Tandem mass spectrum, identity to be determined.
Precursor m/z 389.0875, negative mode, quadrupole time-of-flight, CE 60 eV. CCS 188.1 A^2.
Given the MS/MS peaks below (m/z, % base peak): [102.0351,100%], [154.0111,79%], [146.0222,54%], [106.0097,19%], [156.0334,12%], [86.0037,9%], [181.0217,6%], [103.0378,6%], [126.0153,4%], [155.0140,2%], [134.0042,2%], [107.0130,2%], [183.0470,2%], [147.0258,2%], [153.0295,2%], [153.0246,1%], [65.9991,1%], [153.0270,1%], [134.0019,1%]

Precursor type [M-H]-; M(neutral) = 389.0875 + 1.0073 = 390.0948 Da.
181 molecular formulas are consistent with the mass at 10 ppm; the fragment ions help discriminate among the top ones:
C13H11FN10O4 -0.3 ppm, 100%
C11H13F3N10OS +0.3 ppm, 100%
C15H14F4N4O4 -0.9 ppm, 100%
C18H13F3N4O3 +2.1 ppm, 100%
While C18H13F3N4O3 and C13H11FN10O4 explain an equal share of the peaks, the assignment goes to C18H13F3N4O3 (+2.1 ppm, RDBE 13).
Product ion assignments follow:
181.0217 C8H3F2N2O-, loss of C10H9FN2O2
156.0334 C9H4N2O-, loss of C9H8F3N2O2
154.0111 C7H2F2NO-, loss of C11H10FN3O2
146.0222 C6H3F3N-, loss of C12H9N3O3
126.0153 C6H2F2N-, loss of C12H10FN3O3
106.0097 C6HFN-, loss of C12H11F2N3O3
For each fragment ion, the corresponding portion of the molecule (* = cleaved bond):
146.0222 *Nc1ccc(F)c(F)c1F
Result: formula C18H13F3N4O3, SMILES Cn1nc(C(=O)NCC(=O)Nc2ccc(F)c(F)c2F)c2ccccc2c1=O
